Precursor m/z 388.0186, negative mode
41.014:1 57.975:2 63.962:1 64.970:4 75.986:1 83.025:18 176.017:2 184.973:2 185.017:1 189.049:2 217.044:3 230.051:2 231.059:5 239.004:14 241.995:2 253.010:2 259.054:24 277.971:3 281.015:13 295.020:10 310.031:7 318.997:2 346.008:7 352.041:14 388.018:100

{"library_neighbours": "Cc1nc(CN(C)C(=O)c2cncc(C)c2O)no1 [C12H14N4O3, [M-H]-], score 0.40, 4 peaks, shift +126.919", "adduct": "[M-H]-", "neutral_mass": "389.0271", "candidate_formulas": "C14H11Cl2F2N5O2 (+0.2 ppm), C16H12F4NO2PS (-1.0 ppm), C16H7N9S2 (-1.8 ppm), C14H16ClN3O4S2 (-3.1 ppm), C17H9ClF5NO2 (+4.3 ppm); 103 CHNOPSFCl formulas within 5 ppm", "formula": "C14H16ClN3O4S2", "precursor_ion": "C14H15ClN3O4S2-", "neutral_losses": "ClH (hydrogen chloride) to 352.041, C2H2O (ketene) to 346.008", "class": "Benzene and substituted derivatives / Benzenesulfonamides", "smiles": "CC(=O)Nc1nc(C)c(-c2ccc(Cl)c(S(=O)(=O)NCCO)c2)s1", "name": "PIK-93", "instrument": "Orbitrap ID-X, MSn scans merged into one pseudo-MS2", "collision_energy": "stepped or merged NCE 20/30/40/60"}
